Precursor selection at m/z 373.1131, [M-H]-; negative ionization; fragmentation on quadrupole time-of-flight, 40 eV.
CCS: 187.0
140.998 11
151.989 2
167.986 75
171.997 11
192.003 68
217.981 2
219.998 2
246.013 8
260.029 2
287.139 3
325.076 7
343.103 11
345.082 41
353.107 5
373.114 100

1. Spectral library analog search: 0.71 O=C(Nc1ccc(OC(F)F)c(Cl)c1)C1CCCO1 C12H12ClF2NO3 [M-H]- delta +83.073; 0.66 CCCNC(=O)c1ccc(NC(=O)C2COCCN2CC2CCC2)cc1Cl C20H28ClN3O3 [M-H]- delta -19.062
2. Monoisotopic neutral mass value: 374.1209
3. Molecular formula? C17H21ClF2N2O3
4. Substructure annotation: amide; tertiary amine; benzene ring; morpholine; aryl chloride
5. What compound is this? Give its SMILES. O=C(Nc1ccc(OC(F)F)c(Cl)c1)C1COCCN1CC1CCC1
